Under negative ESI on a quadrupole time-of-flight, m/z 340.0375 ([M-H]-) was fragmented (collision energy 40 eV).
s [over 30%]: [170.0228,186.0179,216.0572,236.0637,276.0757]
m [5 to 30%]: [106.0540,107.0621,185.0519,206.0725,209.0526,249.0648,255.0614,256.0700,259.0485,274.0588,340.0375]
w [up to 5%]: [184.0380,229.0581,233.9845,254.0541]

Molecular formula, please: C14H10F3N3O2S. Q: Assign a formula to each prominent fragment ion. 233.9845 C8H3F3NO2S-; 170.0228 C8H3F3N-; 106.0540 C6H6N2-. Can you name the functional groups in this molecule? nitrile; sulfonamide; benzene ring; pyridine; trifluoromethyl. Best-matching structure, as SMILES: Cc1cnccc1NS(=O)(=O)c1ccc(C#N)c(C(F)(F)F)c1. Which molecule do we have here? 4-cyano-N-(3-methylpyridin-4-yl)-3-(trifluoromethyl)benzene-1-sulfonamide.
